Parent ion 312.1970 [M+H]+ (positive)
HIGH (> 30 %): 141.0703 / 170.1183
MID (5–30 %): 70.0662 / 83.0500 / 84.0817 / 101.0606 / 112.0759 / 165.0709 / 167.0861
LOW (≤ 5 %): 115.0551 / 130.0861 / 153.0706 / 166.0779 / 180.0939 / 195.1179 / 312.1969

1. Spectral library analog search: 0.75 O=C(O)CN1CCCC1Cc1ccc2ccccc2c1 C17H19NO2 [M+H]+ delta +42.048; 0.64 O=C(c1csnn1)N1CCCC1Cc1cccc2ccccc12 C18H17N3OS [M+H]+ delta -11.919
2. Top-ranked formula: C20H25NO2
3. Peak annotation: 170.1183 C9H16NO2+, 141.0703 C11H9+, 70.0662 C4H8N+
4. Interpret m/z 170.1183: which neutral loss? C11H10
5. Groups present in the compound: carboxylic acid, tertiary amine, benzene ring, pyrrolidine
6. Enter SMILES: O=C(O)CCCCN1CCCC1Cc1ccc2ccccc2c1
7. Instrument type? Bruker timsTOF Pro 2
8. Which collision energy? 40 eV
9. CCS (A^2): 168.0
